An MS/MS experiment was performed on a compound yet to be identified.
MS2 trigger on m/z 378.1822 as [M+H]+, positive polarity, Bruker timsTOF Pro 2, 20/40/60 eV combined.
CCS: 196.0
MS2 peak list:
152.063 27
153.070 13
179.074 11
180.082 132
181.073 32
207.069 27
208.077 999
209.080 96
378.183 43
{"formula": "C22H23N3O3", "smiles": "N(CCCC(=O)NC(c1cccnc1)c1cc2ccccc2o1)C(=O)C1CC1", "name": "N-[(1-benzofuran-2-yl)(pyridin-3-yl)methyl]-4-(cyclopropylformamido)butanamide"}
